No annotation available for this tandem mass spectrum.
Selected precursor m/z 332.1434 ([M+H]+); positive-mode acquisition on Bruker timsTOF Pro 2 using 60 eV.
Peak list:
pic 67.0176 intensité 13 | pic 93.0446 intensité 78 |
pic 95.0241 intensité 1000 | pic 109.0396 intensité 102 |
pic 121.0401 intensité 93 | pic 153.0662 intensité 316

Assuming [M+H]+, what neutral mass results? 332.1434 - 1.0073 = 331.1361 Da.
Considering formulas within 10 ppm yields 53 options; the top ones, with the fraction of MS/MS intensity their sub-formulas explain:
C10H21N9S2 0.0 ppm, 100%
C17H21N3O2S +2.0 ppm, 100%
C12H16F3N7O -2.2 ppm, 100%
C13H21N3O7 -5.5 ppm, 100%
Fragments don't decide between C17H21N3O2S and C10H21N9S2 here. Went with C17H21N3O2S (+2.0 ppm, RDBE 9).
Annotated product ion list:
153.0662 C7H9N2O2+, loss of C10H13NS
121.0401 C6H5N2O+, loss of C11H17NOS
109.0396 C5H5N2O+, loss of C12H17NOS
95.0241 C4H3N2O+, loss of C13H19NOS
93.0446 C5H5N2+, loss of C12H17NO2S
Fragment-to-structure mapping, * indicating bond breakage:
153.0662 *C(=O)c1ccn(CCOC)n1
121.0401 *CCn1ccc(C(*)=O)n1
95.0241 *C(=O)c1ccn(*)n1
93.0446 *CCn1ccc(*)n1
Candidate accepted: COCCn1ccc(C(=O)N2CC(C)(C)Sc3ccccc32)n1, C17H21N3O2S.
